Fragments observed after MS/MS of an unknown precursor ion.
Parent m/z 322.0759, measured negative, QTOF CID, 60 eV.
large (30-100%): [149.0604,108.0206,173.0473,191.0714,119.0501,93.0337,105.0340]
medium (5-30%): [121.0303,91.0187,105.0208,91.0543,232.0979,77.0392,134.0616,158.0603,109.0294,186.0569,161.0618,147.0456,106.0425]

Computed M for [M-H]-: 322.0759 + 1.0073 = 323.0832
66 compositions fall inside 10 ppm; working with C15H17NO5S (+1.3 ppm; RDBE 8).
Consistent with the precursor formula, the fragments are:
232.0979 C13H14NO3-, loss of C2H2O2S
149.0604 C9H9O2-, loss of C6H7NO3S
121.0303 C7H5O2-, loss of C8H11NO3S
119.0501 C8H7O-, loss of C7H9NO4S
108.0206 C6H4O2-, loss of C9H12NO3S
105.0340 C7H5O-, loss of C8H11NO4S
93.0337 C6H5O-, loss of C9H11NO4S
91.0543 C7H7-, loss of C8H9NO5S
91.0187 C6H3O-, loss of C9H13NO4S
So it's O=C(NC1(C(=O)O)CCSC1)c1ccc2c(c1)OCCCO2, which fits C15H17NO5S.
